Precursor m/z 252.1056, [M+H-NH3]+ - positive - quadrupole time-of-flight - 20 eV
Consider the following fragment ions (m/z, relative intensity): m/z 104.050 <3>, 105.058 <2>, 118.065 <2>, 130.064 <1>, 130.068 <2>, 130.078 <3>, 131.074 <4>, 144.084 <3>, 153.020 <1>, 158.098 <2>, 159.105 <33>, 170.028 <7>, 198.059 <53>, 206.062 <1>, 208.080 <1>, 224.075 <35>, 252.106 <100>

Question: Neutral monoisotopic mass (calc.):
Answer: 268.1245
Question: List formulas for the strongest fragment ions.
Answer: 224.075 C11H14NO2S+; 198.059 C9H12NO2S+; 170.028 C7H8NO2S+; 159.105 C11H13N+; 131.074 C9H9N+
Question: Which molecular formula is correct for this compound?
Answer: C13H20N2O2S
Question: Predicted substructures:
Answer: primary amine; aniline nitrogen; benzene ring; piperidine
Question: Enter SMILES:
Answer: C1CN(c2ccc(S(=O)(=O)CC)cc2)CCC1N
